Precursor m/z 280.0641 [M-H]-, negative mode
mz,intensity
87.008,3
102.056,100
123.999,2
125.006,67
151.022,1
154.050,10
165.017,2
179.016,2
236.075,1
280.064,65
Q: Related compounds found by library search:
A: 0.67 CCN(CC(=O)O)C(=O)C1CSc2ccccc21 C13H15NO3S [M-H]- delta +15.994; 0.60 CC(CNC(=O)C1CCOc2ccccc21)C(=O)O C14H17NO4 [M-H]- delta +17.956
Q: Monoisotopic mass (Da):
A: 281.0722
Q: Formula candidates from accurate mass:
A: C8H16ClN5O2S (+0.2 ppm), C6H10ClF2N9 (-0.7 ppm), C16H12ClN3 (-2.1 ppm), C13H15NO4S (-2.9 ppm), C9H8F5N5 (+4.9 ppm); 14 CHNOPSFCl formulas within 5 ppm
Q: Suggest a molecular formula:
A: C13H15NO4S
Q: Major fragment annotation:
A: 154.050 C7H8NO3-, 125.006 C6H5OS-, 102.056 C4H8NO2-
Q: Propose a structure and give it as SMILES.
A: CC(C)(NC(=O)C1CSc2ccccc2O1)C(=O)O
Q: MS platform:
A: Orbitrap ID-X
Q: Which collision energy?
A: NCE 20%
